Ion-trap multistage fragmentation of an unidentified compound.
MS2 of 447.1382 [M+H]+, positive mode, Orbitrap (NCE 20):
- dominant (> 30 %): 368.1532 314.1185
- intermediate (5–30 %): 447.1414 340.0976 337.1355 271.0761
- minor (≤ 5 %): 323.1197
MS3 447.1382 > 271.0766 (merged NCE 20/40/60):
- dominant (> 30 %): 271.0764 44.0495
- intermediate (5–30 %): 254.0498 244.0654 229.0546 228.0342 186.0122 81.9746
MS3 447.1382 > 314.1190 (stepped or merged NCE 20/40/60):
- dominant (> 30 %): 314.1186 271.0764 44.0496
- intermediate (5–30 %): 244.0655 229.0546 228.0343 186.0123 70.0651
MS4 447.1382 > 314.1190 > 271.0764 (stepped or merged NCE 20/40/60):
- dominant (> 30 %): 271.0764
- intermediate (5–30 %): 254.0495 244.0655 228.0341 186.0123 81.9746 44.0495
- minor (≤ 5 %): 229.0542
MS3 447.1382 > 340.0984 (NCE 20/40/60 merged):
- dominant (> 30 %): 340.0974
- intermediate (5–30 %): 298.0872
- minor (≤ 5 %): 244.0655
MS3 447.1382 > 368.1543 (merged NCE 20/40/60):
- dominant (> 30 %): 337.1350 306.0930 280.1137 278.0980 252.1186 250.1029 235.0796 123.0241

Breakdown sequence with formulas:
C22H24FN2O5S+ -(CFO3)-> C21H24N2O2S+
Molecular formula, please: C22H23FN2O5S. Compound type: Phenylpropanoids and polyketides / 2-arylbenzofuran flavonoids. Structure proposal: CNC(=O)c1c(-c2ccc(F)cc2)oc2cc(N(CCO)S(C)(=O)=O)c(C3CC3)cc12. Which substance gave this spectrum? Nesbuvir.
